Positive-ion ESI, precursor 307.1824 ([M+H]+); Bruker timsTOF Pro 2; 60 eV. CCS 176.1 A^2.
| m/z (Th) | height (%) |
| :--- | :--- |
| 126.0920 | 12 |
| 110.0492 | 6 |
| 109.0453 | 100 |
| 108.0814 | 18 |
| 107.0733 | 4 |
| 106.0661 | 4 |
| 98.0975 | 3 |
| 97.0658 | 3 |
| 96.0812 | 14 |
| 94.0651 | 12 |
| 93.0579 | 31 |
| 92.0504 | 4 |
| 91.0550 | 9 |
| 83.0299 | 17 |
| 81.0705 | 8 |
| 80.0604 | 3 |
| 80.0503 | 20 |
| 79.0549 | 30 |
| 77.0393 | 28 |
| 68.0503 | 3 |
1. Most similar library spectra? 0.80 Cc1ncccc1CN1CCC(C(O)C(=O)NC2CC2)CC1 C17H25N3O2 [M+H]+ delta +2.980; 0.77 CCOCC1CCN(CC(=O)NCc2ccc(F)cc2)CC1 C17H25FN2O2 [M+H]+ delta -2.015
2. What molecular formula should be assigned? C17H23FN2O2
3. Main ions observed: 126.0920 C7H12NO+; 109.0453 C7H6F+; 107.0733 C7H9N+; 98.0975 C6H12N+; 96.0812 C6H10N+; 81.0705 C6H9+; 68.0503 C4H6N+
4. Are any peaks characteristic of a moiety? 109.0453 = fluorobenzyl
5. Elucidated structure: CCN(Cc1cccc(F)c1)C(=O)CN1CC(O)C2(CC2)C1
